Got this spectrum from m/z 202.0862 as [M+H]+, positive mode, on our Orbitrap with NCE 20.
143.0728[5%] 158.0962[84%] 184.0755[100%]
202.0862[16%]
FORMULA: C12H11NO2
FRAGMENTS: 184.0755 C12H10NO+; 158.0962 C11H12N+; 143.0728 C10H9N+
NEUTRAL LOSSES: H2O (water) to 184.0755, CO2 (carbon dioxide) to 158.0962
SMILES: Cn1ccc(C(=O)O)c1-c1ccccc1
